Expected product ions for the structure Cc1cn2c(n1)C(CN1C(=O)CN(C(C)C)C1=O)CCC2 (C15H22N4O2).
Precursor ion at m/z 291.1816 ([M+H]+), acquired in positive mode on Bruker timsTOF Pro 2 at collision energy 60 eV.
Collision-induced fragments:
83.060 2 C4H7N2+
95.061 18 C5H7N2+
107.061 6 C6H7N2+
108.068 7 C6H8N2+
109.076 7 C6H9N2+
120.069 6 C7H8N2+
121.076 9 C7H9N2+
133.077 18 C8H9N2+
134.084 17 C8H10N2+
135.092 100 C8H11N2+
147.092 3 C9H11N2+
149.108 55 C9H13N2+
192.113 2 C10H14N3O+
